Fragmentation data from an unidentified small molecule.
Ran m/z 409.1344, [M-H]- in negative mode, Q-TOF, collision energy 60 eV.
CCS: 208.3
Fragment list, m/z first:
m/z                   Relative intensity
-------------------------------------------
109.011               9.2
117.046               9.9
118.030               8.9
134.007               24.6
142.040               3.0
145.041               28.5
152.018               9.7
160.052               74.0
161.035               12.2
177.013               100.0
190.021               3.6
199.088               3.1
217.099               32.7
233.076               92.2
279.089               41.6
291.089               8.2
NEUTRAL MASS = 410.1413
FRAGMENTS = 233.076 C12H13N2OS-; 190.021 C9H6N2OS-; 177.013 C8H5N2OS-; 161.035 C8H5N2O2-; 145.041 C8H5N2O-; 134.007 C7H4NS-; 118.030 C7H4NO-; 117.046 C7H5N2-
FORMULA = C21H22N4O3S
RDBE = 13
GROUPS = amide; thioether; benzene ring; pyrimidine
SMILES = CC(C)Cn1c(SCC(=O)Nc2ccc(C(N)=O)cc2)nc2ccccc2c1=O
NAME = 4-(2-{[3-(2-methylpropyl)-4-oxo-3,4-dihydroquinazolin-2-yl]sulfanyl}acetamido)benzamide
